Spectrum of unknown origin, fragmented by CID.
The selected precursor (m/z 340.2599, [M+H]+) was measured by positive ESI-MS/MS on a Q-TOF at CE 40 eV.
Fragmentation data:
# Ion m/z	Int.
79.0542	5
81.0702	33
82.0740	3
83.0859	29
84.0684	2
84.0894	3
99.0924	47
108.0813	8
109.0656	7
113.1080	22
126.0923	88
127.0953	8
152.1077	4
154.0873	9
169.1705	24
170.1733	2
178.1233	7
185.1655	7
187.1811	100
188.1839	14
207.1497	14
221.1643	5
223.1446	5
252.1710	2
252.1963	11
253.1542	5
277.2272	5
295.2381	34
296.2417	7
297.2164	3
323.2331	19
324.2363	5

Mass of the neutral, [M+H]+ basis: 340.2599 - 1.0073 = 339.2526 Da
Searched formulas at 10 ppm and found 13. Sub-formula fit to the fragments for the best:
C18H33N3O3 +1.3 ppm, 92%
C11H30FN9O2 +5.8 ppm, 62%
C16H30FN7 -6.0 ppm, 63%
C16H32F3N3O +8.5 ppm, 60%
C14H29N9O +9.2 ppm, 92%
Fragment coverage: C18H33N3O3 equals C14H29N9O. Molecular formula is C18H33N3O3 (+1.3 ppm, RDBE 4).
Taking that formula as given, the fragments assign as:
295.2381 C17H31N2O2+, loss of formamide (or NH3 + CO) (CH3NO)
187.1811 C10H23N2O+, loss of C8H11NO2
126.0923 C7H12NO+, loss of C11H22N2O2
99.0924 C5H11N2+, loss of C13H23NO3
81.0702 C6H9+, loss of C12H25N3O3
Fragment-to-structure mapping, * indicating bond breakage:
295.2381 *C1CCC(C(=O)N2CCN(CC(O)C(C)(C)C)CC2)CC1
187.1811 *N1CCN(CC(O)C(C)(C)C)CC1
126.0923 *C1CCC(C(N)=O)CC1
99.0924 *CN1CCN(*)CC1
We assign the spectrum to 4-[4-(2-hydroxy-3,3-dimethylbutyl)piperazine-1-carbonyl]cyclohexane-1-carboxamide, formula C18H33N3O3, SMILES CC(C)(C)C(O)CN1CCN(C(=O)C2CCC(C(N)=O)CC2)CC1.
